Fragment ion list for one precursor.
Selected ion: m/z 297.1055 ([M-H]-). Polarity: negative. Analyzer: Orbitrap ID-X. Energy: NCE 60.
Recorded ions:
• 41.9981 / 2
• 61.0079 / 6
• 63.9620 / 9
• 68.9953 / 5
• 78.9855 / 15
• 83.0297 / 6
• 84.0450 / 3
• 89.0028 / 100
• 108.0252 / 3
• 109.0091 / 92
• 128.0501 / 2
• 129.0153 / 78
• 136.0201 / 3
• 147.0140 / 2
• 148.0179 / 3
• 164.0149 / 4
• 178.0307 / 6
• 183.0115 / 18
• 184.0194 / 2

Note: [M-H]- assumed; M = 297.1055 + 1.0073 = 298.1128 Da.
Even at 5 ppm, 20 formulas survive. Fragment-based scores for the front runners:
C14H16F2N2O3 -0.4 ppm, 86%
C15H20FO3P -2.1 ppm, 78%
C17H15FN2O2 +3.4 ppm, 85%
C7H13F3N8O2 +4.8 ppm, 58%
The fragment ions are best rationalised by C14H16F2N2O3 (delta -0.4 ppm, RDBE 7).
Breaking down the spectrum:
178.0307 C9H5FNO2-, loss of C5H10FNO
164.0149 C8H3FNO2-, loss of C6H12FNO
129.0153 C6H3F2O-, loss of C8H12N2O2
109.0091 C6H2FO-, loss of C8H13FN2O2
89.0028 C6HO-, loss of C8H14F2N2O2
84.0450 C4H6NO-, loss of C10H9F2NO2
83.0297 C5H4F-, loss of C9H11FN2O3
Bond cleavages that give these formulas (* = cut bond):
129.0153 *c1c(F)ccc(O)c1F
84.0450 *N1CCCC1=O
We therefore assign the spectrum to c1cc(O)c(F)c(C(=O)NC(C)CN2CCCC2=O)c1F, a compound of formula C14H16F2N2O3.
